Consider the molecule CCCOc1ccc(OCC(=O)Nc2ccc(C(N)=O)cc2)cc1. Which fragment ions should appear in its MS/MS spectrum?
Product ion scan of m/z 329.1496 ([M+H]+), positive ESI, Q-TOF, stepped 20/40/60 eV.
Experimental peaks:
# mass  int  assignment
106.0654  29  C7H8N+
109.0287  39  C6H5O2+
110.0364  75  C6H6O2+
119.0385  25  C7H5NO+
120.0447  76  C7H6NO+
123.0443  31  C7H7O2+
132.0448  25  C8H6NO+
134.0606  31  C8H8NO+
137.0706  26  C7H9N2O+
152.0838  27  C9H12O2+
160.0397  81  C9H6NO2+
165.0916  29  C10H13O2+
177.0664  88  C9H9N2O2+
287.1033  30  C15H15N2O4+
312.1237  100  C18H18NO4+
329.1498  38  C18H21N2O4+
